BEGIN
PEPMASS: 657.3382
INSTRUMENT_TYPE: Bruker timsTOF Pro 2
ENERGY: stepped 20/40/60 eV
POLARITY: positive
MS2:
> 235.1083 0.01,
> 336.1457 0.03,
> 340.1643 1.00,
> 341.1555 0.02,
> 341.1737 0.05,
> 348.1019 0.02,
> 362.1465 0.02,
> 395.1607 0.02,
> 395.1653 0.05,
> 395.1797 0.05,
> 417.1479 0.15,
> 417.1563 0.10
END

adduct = [2M+Na]+
formula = C17H23N3O3
smiles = O=C(c1cc(=O)[nH]c(C2CC2)n1)N1CCOC2(CCCCC2)C1
